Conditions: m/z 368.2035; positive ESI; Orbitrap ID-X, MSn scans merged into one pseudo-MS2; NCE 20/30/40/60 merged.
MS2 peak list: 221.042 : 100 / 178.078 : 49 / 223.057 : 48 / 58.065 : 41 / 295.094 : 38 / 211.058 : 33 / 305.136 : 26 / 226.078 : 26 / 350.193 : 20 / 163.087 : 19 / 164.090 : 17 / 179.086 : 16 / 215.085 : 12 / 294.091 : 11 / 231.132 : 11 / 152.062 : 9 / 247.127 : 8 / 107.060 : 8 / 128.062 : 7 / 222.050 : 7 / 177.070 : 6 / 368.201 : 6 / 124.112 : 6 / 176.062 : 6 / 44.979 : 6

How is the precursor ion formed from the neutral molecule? [M+H]+
Formula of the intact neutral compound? C23H29NOS
Proper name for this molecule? 11-)2-)(dimethylamino)methyl(cyclohexyl(-6H-benzo)c()1(benzothiepin-11-ol
SMILES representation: CN(C)CC1CCCCC1C1(O)c2ccccc2CSc2ccccc21
